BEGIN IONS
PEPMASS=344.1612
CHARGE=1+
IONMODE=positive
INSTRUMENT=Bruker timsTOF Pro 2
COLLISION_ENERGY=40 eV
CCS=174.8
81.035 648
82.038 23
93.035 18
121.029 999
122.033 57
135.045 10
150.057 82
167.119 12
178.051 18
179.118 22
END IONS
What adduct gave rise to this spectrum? [M+H]+
Exact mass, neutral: 343.1532
Write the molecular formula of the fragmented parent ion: C18H22N3O4+
Can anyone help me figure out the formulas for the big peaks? 150.057 C8H8NO2+, 121.029 C7H5O2+, 81.035 C5H5O+
Give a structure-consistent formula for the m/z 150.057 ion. C8H8NO2+
What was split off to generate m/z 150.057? C10H14N2O2
Formula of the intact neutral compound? C18H21N3O4
What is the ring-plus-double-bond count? 10
functional_groups: amide, tertiary amine, benzene ring, piperazine, furan
Resolved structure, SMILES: NC(=O)COc1ccccc1C(=O)N1CCN(Cc2ccco2)CC1
Proposed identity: 2-(2-{4-[(furan-2-yl)methyl]piperazine-1-carbonyl}phenoxy)acetamide
